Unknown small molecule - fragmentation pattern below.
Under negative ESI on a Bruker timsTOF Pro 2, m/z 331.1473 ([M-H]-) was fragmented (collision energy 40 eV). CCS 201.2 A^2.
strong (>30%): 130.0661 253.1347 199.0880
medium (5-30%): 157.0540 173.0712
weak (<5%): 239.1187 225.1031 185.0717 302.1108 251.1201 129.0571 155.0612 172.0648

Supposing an [M-H]- ion, M works out to 331.1473 + 1.0073 = 332.1546 Da.
formula_candidates=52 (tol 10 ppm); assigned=C18H24N2O2S; error=-3.8 ppm; rdbe=8
So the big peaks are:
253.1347 C16H17N2O-, loss of C2H6OS
199.0880 C12H11N2O-, loss of C6H12OS
173.0712 C10H9N2O-, loss of C8H14OS
157.0540 C10H7NO-, loss of C8H16NOS
130.0661 C9H8N-, loss of C9H15NO2S
Portions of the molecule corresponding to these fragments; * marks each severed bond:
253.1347 *C1CCCC(NC(=O)c2c(C)[nH]c3ccccc23)C1
173.0712 *NC(=O)c1c(C)[nH]c2ccccc12
157.0540 *C(=O)c1c(C)[nH]c2ccccc12
130.0661 *c1c(C)[nH]c2ccccc12
Verdict: N-[3-(ethanesulfinyl)cyclohexyl]-2-methyl-1H-indole-3-carboxamide, formula C18H24N2O2S, SMILES CCS(=O)C1CCCC(NC(=O)c2c(C)[nH]c3ccccc23)C1.
